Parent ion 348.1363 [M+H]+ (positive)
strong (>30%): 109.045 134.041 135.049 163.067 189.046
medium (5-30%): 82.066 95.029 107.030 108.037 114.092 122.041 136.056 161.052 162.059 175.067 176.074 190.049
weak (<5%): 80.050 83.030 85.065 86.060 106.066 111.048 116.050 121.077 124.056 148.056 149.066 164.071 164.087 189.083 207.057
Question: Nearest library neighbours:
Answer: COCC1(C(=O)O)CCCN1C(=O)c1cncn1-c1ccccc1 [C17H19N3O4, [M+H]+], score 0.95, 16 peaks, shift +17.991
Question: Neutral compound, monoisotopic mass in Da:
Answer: 347.1281
Question: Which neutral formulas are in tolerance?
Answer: C17H18FN3O4 (+2.6 ppm), C13H27Cl2NO5 (+6.9 ppm), C15H18ClN7O (+8.3 ppm), C14H19F6NO2 (-8.6 ppm); 74 CHNOPSFCl formulas within 10 ppm
Question: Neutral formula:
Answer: C17H18FN3O4
Question: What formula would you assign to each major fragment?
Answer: 189.046 C10H6FN2O+, 163.067 C9H8FN2+, 109.045 C7H6F+
Question: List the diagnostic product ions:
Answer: 109.045 = fluorobenzyl
Question: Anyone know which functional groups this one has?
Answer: carboxylic acid; amide; methoxy; benzene ring; pyrrolidine; imidazole; aryl fluoride
Question: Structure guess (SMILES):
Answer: COCC1(C(=O)O)CCCN1C(=O)c1cncn1-c1ccc(F)cc1
Question: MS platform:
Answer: Bruker timsTOF Pro 2
Question: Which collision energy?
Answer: 60 eV
Question: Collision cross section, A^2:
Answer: 176.0
